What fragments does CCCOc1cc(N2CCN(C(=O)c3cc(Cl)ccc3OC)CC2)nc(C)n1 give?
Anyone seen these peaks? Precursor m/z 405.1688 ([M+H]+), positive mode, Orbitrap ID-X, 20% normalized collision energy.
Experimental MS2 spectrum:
169.005 [27]
363.122 [19]
405.169 [100]
